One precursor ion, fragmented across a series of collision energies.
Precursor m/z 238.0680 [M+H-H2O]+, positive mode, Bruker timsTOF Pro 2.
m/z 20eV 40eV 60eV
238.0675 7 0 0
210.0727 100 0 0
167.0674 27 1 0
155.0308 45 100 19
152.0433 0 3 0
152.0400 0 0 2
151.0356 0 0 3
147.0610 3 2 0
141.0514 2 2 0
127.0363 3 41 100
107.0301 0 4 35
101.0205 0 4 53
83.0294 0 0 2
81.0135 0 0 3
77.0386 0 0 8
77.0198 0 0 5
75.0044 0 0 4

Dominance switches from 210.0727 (C11H10F2NO+) to 127.0363 (C7H5F2+) across the collision energy range.
{"formula": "C12H11F2NO3", "smiles": "C(=O)(O)C1(NC(=O)c2cc(F)c(C)cc2F)CC1"}
